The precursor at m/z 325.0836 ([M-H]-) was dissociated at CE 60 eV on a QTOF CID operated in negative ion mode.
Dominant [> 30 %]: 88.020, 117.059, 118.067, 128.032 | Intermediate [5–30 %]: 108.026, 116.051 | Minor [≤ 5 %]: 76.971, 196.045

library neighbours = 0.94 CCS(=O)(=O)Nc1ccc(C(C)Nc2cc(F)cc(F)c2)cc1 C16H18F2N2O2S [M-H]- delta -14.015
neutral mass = 326.0901
candidate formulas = C18H10N6O (-2.2 ppm), C15H16F2N2O2S (+2.5 ppm), C12H23ClN2O2S2 (+5.9 ppm), C13H24FO2PS2 (-9.4 ppm); 78 CHNOPSFCl formulas within 10 ppm
formula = C15H16F2N2O2S
smiles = CC(Nc1ccc(F)c(F)c1)c1ccc(NS(C)(=O)=O)cc1
